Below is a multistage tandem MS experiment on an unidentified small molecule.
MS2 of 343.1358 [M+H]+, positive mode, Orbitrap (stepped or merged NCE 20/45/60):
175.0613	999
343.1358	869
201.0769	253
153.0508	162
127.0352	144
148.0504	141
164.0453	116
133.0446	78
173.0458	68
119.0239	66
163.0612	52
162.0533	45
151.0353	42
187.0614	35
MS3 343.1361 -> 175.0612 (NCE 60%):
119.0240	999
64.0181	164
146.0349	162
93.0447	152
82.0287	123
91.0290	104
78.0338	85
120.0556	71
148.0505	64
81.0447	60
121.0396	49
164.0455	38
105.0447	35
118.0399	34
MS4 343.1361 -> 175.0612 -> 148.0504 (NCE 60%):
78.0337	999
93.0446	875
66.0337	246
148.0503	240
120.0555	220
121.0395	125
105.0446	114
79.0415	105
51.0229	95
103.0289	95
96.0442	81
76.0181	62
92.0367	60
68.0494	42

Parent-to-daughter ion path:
C18H17F2N4O+ -(C10H10F2)-> C8H7N4O+ -(CHN)-> C7H6N3O+
formula: C18H16F2N4O
smiles: O=c1[nH]cnc2c(N3CCC(c4ccc(F)c(F)c4)CC3)nccc12
